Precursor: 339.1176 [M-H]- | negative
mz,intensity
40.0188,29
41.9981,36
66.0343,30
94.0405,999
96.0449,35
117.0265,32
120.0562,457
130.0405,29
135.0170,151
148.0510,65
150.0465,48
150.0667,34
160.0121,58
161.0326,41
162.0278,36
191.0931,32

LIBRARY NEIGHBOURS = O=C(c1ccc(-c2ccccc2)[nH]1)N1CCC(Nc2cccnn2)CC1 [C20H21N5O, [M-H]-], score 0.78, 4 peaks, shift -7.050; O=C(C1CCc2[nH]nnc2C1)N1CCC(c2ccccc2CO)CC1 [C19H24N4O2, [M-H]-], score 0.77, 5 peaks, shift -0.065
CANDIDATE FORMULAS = C19H17F5 (-0.5 ppm), C14H15F3N6O (-3.1 ppm), C16H18F6O (-3.8 ppm); 33 CHNOPSFCl formulas within 5 ppm
FORMULA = C14H15F3N6O
SMILES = C(=O)(C1CCc2n[nH]nc2C1)N1CCn2c(cnc2C(F)(F)F)C1
INSTRUMENT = Orbitrap ID-X
COLLISION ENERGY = NCE 60
